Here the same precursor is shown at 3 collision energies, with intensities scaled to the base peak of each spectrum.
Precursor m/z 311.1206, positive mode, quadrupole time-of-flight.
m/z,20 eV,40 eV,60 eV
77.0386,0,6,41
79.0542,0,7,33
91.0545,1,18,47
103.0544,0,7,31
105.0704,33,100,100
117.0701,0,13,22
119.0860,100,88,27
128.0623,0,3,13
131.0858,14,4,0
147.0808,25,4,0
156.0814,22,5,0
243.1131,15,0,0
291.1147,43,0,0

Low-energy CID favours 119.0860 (C9H11+), whereas high-energy CID favours 105.0704 (C8H9+).
- Which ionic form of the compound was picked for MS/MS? [M+H]+
- List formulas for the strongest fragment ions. 291.1147 C15H16FN2O3+, 243.1131 C14H15N2O2+, 147.0808 C10H11O+, 131.0858 C10H11+, 128.0623 C10H8+, 119.0860 C9H11+, 117.0701 C9H9+, 105.0704 C8H9+
- Chemical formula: C15H16F2N2O3
- Proposed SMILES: Cc1cccc(CCC(=O)Nc2c(OC(F)F)noc2C)c1
